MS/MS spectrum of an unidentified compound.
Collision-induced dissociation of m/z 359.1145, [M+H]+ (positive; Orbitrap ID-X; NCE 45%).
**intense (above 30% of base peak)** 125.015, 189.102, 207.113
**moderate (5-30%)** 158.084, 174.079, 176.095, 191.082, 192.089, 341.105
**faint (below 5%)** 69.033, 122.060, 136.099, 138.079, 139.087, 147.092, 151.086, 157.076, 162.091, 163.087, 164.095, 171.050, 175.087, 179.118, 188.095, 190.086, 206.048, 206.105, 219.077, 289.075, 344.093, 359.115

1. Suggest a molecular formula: C19H19ClN2O3
2. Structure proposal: COc1ccc(NC(=O)Cc2ccc(Cl)cc2)cc1N1CCCC1=O
